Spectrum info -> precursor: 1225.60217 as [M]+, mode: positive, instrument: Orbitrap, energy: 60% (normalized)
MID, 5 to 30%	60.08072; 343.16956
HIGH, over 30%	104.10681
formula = C63H85N8O17+
smiles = CCCCCOc1ccc(-c2ccc(-c3ccc(C(=O)NC4CC(O)C(OCC[N+](C)(C)C)NC(=O)C5C(O)C(C)CN5C(=O)C(C(C)O)NC(=O)C(C(O)C(O)c5ccc(O)cc5)NC(=O)C5CC(O)CN5C(=O)C(C(C)O)NC4=O)cc3)cc2)cc1
name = Rezafungin
